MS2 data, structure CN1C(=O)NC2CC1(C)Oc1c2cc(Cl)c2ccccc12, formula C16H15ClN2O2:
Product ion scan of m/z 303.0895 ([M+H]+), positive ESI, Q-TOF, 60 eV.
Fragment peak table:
<pre>
[164.062:3]
[165.070:100]
[176.062:2]
[193.065:9]
[194.073:38]
[228.034:5]
[229.042:36]
</pre>
CCS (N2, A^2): 168.8
